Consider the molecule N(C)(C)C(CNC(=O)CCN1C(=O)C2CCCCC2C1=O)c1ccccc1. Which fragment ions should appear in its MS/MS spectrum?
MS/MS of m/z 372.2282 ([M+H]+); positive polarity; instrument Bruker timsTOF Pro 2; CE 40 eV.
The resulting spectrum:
large: 208.0974 [C11H14NO3+], 166.0868 [C9H12NO2+]
medium: 154.0866 [C8H12NO2+], 180.1026 [C10H14NO2+], 120.0814 [C8H10N+]
small: 156.0813 [C11H10N+], 95.0495 [C6H7O+]
